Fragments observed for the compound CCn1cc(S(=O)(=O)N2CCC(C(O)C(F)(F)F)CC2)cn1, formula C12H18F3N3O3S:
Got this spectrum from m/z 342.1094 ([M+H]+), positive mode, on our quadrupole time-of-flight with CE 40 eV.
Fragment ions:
159.0229	100
182.0794	67
184.0948	17
130.9915	13
111.0558	13
113.0717	10
164.0695	8
342.1113	7
161.0199	7
95.0611	5
166.0841	5
96.0675	5
154.0480	4
136.0373	4
138.0295	3
67.0292	3
163.0814	3
161.0393	3
CCS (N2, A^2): 170.6
